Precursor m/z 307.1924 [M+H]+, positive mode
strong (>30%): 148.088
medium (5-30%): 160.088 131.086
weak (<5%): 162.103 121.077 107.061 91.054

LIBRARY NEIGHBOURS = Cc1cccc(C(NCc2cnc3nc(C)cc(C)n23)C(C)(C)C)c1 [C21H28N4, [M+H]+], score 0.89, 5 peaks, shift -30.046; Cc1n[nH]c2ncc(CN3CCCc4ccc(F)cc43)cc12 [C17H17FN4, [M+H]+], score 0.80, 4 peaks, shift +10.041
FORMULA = C19H22N4
FRAGMENTS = 160.088 C9H10N3+; 148.088 C8H10N3+; 131.086 C10H11+
GROUPS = secondary amine, benzene ring, imidazole, pyrimidine
SMILES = Cc1cc(C)n2c(CNC3CCc4c(C)cccc43)cnc2n1
INSTRUMENT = Bruker timsTOF Pro 2
COLLISION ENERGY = 40 eV
CCS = 170.6
